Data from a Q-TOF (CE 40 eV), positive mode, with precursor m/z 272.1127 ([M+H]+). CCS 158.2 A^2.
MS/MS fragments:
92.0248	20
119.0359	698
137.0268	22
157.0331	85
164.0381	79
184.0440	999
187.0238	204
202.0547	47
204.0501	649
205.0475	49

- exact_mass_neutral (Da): 271.1045
- Composition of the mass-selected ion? C11H13F3N5+
- MS2 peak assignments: 204.0501 C6H5F3N5+; 187.0238 C6H2F3N4+; 184.0440 C6H4F2N5+; 164.0381 C6H3FN5+; 119.0359 C5H3N4+
- Peak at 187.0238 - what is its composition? C6H2F3N4+
- m/z 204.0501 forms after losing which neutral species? C5H8
- MolecularFormula: C11H12F3N5
- How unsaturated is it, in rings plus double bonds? 7
- Does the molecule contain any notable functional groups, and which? imidazole, pyrimidine, trifluoromethyl
- Top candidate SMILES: FC(F)(F)c1nc(NC2CCCC2)c2nc[nH]c2n1
- Common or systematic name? N-cyclopentyl-2-(trifluoromethyl)-9H-purin-6-amine
